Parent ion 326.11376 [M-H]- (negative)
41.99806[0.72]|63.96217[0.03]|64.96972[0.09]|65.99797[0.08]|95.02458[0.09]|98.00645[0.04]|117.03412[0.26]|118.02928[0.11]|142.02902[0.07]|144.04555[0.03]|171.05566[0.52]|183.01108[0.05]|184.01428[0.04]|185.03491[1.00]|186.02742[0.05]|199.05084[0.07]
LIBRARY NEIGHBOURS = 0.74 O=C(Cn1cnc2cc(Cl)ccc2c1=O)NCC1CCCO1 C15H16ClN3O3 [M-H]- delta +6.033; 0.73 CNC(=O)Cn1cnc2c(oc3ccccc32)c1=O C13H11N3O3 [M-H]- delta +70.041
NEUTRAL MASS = 327.1219
FORMULA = C17H17N3O4
GROUPS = amide, benzene ring, furan, pyrimidine
SMILES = O=C(Cn1cnc2c(oc3ccccc32)c1=O)NC1CCOCC1
INSTRUMENT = Orbitrap ID-X
COLLISION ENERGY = 60% (normalized)
